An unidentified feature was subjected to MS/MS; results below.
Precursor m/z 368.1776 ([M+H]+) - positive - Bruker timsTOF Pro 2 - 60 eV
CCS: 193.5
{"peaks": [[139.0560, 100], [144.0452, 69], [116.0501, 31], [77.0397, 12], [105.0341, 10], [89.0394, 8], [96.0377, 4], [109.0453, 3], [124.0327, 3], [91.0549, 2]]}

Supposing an [M+H]+ ion, M works out to 368.1776 - 1.0073 = 367.1703 Da.
59 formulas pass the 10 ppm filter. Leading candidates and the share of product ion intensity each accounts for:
C14H22FN9S +0.1 ppm, 100%
C18H23F2N3O3 -1.2 ppm, 100%
C21H22FN3O2 +2.0 ppm, 100%
Tie-break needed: C21H22FN3O2 = C14H22FN9S on fragment coverage. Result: C21H22FN3O2 (+2.0 ppm, RDBE 12).
Formulas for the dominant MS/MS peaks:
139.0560 C8H8FO+, loss of C13H15N3O
109.0453 C7H6F+, loss of C14H17N3O2; fluorobenzyl
105.0341 C7H5O+, loss of C14H18FN3O
96.0377 C6H5F+, loss of C15H18N3O2
Record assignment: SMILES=COc1ccc(CN2CCN(C(=O)c3c[nH]c4ccccc34)CC2)cc1F; formula=C21H22FN3O2
